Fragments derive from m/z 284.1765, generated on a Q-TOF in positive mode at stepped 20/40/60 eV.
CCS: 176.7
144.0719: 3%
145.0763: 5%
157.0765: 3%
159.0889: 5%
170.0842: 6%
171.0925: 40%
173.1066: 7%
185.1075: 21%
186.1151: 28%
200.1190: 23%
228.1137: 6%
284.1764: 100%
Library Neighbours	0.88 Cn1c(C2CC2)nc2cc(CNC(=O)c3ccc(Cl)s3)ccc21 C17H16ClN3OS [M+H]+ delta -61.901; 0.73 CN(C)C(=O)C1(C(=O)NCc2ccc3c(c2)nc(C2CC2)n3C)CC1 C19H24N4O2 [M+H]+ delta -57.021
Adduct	[M+H]+
Formula	C17H21N3O
Fragments	200.1190 C12H14N3+; 186.1151 C12H14N2+; 185.1075 C12H13N2+; 173.1066 C11H13N2+; 171.0925 C11H11N2+
Smiles	Cn1c(C2CC2)nc2cc(CNC(=O)CC3CC3)ccc21
